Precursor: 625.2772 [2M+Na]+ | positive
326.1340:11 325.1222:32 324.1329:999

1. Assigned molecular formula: C16H19N3O3
2. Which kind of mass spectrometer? Bruker timsTOF Pro 2
3. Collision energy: 20 eV
4. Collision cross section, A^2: 239.9
